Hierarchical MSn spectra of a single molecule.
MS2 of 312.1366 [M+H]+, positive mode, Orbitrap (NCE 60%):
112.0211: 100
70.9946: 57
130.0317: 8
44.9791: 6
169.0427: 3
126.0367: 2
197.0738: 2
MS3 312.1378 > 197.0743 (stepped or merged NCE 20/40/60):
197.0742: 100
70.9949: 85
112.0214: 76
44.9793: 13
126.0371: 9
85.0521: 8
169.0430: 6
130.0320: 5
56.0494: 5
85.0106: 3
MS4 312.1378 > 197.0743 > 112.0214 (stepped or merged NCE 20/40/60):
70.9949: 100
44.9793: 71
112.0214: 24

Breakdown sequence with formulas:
C14H22N3O3S+ -(C5H9NO2)-> C9H13N2OS+ -(C4H7NO)-> C5H6NS+
Give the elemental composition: C14H21N3O3S. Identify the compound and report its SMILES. Cc1nc(CN2CCOC(C(=O)N3CCOCC3)C2)cs1.
